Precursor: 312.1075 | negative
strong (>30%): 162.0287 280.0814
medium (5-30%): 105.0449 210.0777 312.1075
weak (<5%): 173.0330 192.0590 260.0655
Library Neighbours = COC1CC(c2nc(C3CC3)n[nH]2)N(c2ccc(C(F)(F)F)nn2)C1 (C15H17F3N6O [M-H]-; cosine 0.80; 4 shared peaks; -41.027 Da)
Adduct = [M-H]-
Neutral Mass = 313.1150
Formula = C13H14F3N5O
Fragments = 280.0814 C12H9F3N5-; 210.0777 C11H8N5-; 162.0287 C5H3F3N3-; 105.0449 C6H5N2-
Smiles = COC1CC(c2ncc[nH]2)N(c2ccc(C(F)(F)F)nn2)C1
Instrument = Bruker timsTOF Pro 2
Collision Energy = 20 eV
Ccs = 190.5
